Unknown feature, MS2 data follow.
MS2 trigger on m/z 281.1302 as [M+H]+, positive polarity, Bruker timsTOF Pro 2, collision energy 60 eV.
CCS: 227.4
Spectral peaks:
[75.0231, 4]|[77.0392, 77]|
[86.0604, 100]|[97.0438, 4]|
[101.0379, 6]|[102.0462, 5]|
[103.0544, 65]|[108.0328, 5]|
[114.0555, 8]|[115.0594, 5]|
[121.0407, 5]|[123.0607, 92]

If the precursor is [M+H]+, then M = 281.1302 - 1.0073 = 280.1229 Da.
At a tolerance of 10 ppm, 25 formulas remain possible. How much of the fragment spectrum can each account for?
C14H17FN2O3 +2.2 ppm, 99%
C8H18FN6O2P +5.8 ppm, 79%
C12H14F2N6 -6.7 ppm, 94%
C7H14F2N8O2 +7.7 ppm, 99%
Candidates C14H17FN2O3 and C7H14F2N8O2 explain the spectrum equally; C14H17FN2O3 is correct (+2.2 ppm, RDBE 7).
Product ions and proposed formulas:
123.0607 C8H8F+, loss of C6H10N2O3
114.0555 C5H8NO2+, loss of C9H10FNO
103.0544 C8H7+, loss of C6H11FN2O3
102.0462 C8H6+, loss of C6H12FN2O3
101.0379 C8H5+, loss of C6H13FN2O3
97.0438 C6H6F+, loss of C8H12N2O3
86.0604 C4H8NO+, loss of C10H10FNO2
75.0231 C6H3+, loss of C8H15FN2O3
Q: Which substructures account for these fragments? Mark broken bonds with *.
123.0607 *Cc1ccc(C)c(F)c1
114.0555 *CN1CCOCC1=O
103.0544 *Cc1ccc(C)c(*)c1
102.0462 *Cc1ccc(C)c(*)c1
Matched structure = N-[(3-fluoro-4-methylphenyl)methyl]-2-(3-oxomorpholin-4-yl)acetamide, C14H17FN2O3, Cc1ccc(CNC(=O)CN2CCOCC2=O)cc1F
